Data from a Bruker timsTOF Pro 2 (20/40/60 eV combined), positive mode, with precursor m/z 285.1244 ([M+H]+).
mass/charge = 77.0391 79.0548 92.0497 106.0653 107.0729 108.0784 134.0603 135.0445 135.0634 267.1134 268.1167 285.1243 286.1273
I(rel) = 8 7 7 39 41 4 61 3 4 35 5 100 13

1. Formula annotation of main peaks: 267.1134 C16H15N2O2+, 134.0603 C8H8NO+, 107.0729 C7H9N+, 106.0653 C7H8N+, 77.0391 C6H5+
2. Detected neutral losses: H2O (water) to 267.1134
3. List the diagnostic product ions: 77.0391 = phenyl
4. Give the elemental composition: C16H16N2O3
5. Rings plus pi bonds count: 10
6. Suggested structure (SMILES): Cc1ccc(CC(=O)Nc2ccc(C(=O)O)c(C)c2)cn1
7. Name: 2-methyl-4-[2-(6-methylpyridin-3-yl)acetamido]benzoic acid
